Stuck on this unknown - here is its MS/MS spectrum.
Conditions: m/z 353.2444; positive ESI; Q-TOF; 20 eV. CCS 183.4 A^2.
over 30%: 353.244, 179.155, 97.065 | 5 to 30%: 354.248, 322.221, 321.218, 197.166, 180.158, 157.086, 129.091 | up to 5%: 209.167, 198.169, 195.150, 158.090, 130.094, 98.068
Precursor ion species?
[M+H]+
Give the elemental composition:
C19H32N2O4
Putative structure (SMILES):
C1CC(CN2CCCCC2=O)CCN1C(=O)C1(COC)CCOCC1
So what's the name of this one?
1-({1-[4-(methoxymethyl)oxane-4-carbonyl]piperidin-4-yl}methyl)piperidin-2-one
